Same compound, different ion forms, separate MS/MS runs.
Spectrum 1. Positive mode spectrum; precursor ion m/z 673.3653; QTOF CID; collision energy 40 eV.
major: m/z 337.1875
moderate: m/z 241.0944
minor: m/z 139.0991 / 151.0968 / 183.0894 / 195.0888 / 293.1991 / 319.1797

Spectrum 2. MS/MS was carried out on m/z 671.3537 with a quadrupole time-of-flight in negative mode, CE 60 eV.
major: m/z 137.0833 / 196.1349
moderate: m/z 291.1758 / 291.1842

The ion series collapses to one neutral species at 336.1790 from 673.3653 as [2M+H]+, 336.1805 from 671.3537 as [2M-H]-.
formula: C16H24N4O4
fragments: from the [2M+H]+ precursor, 337.1875 C16H25N4O4+
smiles: Cc1nnc2n1CC(C(=O)O)N(C(=O)COC1CCCCC1C)C2
